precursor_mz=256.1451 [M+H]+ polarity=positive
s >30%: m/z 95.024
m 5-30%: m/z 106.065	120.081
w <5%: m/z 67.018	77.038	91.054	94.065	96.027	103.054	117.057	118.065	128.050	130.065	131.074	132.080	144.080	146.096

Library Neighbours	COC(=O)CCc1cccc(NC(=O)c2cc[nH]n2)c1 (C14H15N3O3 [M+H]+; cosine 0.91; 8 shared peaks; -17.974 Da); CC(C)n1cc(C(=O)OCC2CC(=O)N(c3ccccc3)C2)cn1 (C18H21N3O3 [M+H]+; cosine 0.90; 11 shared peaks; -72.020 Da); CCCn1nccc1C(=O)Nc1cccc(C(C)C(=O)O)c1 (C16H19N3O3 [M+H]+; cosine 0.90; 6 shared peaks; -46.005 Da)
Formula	C15H17N3O
Precursor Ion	C15H18N3O+
Diagnostic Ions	77.038 = phenyl
Smiles	CC1CCCN(C(=O)c2cc[nH]n2)c2ccccc21
Instrument	Bruker timsTOF Pro 2
Collision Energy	60 eV
Ccs	154.4
